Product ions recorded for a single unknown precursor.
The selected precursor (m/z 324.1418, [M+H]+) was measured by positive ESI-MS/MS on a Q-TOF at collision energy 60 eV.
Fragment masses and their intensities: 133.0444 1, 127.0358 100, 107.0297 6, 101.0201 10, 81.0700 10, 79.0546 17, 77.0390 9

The [M+H]+ assignment implies a neutral mass of 324.1418 - 1.0073 = 323.1345 Da.
38 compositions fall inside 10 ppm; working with C17H19F2NO3 (+3.8 ppm; RDBE 8).
Proposed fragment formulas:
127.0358 C7H5F2+, loss of C10H15NO3
107.0297 C7H4F+, loss of C10H16FNO3
81.0700 C6H9+, loss of C11H11F2NO3
79.0546 C6H7+, loss of C11H13F2NO3
77.0390 C6H5+, loss of C11H15F2NO3; phenyl
Fragments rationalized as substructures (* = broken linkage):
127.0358 *Cc1ccc(F)c(F)c1
81.0700 *C1CC1C1CC1
79.0546 *C1CC1C1CC1
The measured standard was 3-(1-{[1,1'-bi(cyclopropane)]-2-yl}-N-[(3,4-difluorophenyl)methyl]formamido)propanoic acid (C17H19F2NO3), SMILES O=C(O)CCN(Cc1ccc(F)c(F)c1)C(=O)C1CC1C1CC1.
